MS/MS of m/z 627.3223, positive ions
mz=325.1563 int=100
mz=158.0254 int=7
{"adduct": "[2M+Na]+", "formula": "C14H26N2O3S", "fragments": "158.0254 C4H9NNaO2S+", "smiles": "O=S(C)(=O)NC(C)(C)C(=O)N1CCC2(CCCC2)CC1", "name": "N-(1-{8-azaspiro[4.5]decan-8-yl}-2-methyl-1-oxopropan-2-yl)methanesulfonamide", "instrument": "Bruker timsTOF Pro 2", "collision_energy": "60 eV", "ccs": "248.0"}
